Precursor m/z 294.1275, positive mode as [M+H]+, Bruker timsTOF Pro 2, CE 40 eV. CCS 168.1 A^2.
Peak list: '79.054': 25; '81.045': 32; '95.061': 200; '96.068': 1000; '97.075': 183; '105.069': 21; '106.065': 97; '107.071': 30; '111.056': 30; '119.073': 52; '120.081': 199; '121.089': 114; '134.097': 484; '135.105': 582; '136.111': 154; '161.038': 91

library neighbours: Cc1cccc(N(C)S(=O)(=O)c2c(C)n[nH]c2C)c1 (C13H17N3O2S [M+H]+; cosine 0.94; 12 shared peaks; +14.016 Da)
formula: C14H19N3O2S
precursor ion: C14H20N3O2S+
fragments: 135.105 C9H13N+; 134.097 C9H12N+; 96.068 C5H8N2+
smiles: CCc1cccc(N(C)S(=O)(=O)c2c(C)n[nH]c2C)c1
